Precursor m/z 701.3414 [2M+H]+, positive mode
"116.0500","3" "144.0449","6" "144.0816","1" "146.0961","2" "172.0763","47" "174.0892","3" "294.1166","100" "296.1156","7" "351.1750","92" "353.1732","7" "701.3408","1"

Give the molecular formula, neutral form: C18H26N2O3S
Product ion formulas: 294.1166 C15H20NO3S+; 172.0763 C11H10NO+; 144.0449 C9H6NO+; 116.0500 C8H6N+
Annotated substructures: amide; sulfonamide; benzene ring
Translate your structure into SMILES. c1(C(=O)NC2CC2)ccc(CN(C2CC2)S(=O)(=O)CCCC)cc1
Putative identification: N-cyclopropyl-4-[(N-cyclopropylbutane-1-sulfonamido)methyl]benzamide
Instrument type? Bruker timsTOF Pro 2
CE: 20/40/60 eV combined
Collision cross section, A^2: 258.0
